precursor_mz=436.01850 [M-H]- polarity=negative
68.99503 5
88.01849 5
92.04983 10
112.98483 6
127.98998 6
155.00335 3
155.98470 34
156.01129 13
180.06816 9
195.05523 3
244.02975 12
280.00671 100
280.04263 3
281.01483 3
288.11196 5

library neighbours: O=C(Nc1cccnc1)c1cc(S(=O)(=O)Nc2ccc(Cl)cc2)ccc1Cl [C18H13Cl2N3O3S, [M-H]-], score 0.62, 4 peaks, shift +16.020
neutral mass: 437.0271
formula: C18H16ClN3O4S2
precursor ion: C18H15ClN3O4S2-
smiles: Nc1cc(Cl)c(S(=O)(=O)Nc2ccccc2)cc1S(=O)(=O)Nc1ccccc1
instrument: Orbitrap ID-X
collision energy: 45% (normalized)
